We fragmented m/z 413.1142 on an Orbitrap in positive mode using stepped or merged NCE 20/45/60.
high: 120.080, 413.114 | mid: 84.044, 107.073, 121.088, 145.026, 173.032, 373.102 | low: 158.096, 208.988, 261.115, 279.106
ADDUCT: [M+H]+
NEUTRAL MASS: 412.1068
PRECURSOR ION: C19H20F3N2O3S+
FRAGMENTS: 373.102 C19H18FN2O3S+, 145.026 C7H4F3+, 121.088 C8H11N+, 120.080 C8H10N+, 84.044 C4H6NO+
FORMULA: C19H19F3N2O3S
RDBE: 10
GROUPS: lactam, sulfonamide, benzene ring, trifluoromethyl
SMILES: Cc1ccc(N2CC(CNS(=O)(=O)c3cccc(C(F)(F)F)c3)CC2=O)cc1
